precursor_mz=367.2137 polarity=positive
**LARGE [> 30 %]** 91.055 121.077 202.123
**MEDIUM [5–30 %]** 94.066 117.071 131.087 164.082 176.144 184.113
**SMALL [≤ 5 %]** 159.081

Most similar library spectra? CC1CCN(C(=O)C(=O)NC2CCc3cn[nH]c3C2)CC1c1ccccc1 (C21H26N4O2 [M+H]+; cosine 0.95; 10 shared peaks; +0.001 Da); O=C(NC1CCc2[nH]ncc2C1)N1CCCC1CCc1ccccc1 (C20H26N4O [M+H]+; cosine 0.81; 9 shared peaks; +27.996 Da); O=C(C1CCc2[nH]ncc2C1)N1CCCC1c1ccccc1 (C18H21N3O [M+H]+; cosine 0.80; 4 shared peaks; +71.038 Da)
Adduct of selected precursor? [M+H]+
Anyone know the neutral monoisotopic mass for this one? 366.2056
Formula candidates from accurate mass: C14H26N10S (+0.4 ppm), C19H31N2O3P (-2.2 ppm), C21H26N4O2 (+2.3 ppm), C19H36Cl2O2 (-7.7 ppm); 40 CHNOPSFCl formulas within 10 ppm
What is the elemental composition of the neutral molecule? C21H26N4O2
Product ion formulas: 202.123 C13H16NO+, 121.077 C7H9N2+, 91.055 C7H7+
Substructures: amide, benzene ring, piperidine, pyrazole
Best-matching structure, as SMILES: CC1CCN(C(=O)C(=O)NC2CCc3[nH]ncc3C2)CC1c1ccccc1
What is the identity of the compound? 2-(4-methyl-3-phenylpiperidin-1-yl)-2-oxo-N-(4,5,6,7-tetrahydro-1H-indazol-5-yl)acetamide
Instrument: Bruker timsTOF Pro 2
Which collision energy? 40 eV
Collision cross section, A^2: 182.8
